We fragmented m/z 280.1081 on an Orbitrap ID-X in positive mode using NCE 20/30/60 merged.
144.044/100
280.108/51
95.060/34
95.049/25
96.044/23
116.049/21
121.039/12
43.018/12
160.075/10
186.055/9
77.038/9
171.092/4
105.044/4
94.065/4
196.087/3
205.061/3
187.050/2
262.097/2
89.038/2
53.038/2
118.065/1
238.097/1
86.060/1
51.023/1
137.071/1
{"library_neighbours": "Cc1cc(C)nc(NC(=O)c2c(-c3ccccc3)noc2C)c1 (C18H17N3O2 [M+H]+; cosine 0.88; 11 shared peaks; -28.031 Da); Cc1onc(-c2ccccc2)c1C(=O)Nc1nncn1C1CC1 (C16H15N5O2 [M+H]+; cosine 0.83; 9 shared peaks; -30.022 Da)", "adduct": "[M+H]+", "formula": "C16H13N3O2", "smiles": "Cc1onc(-c2ccccc2)c1C(=O)Nc1ccncc1"}
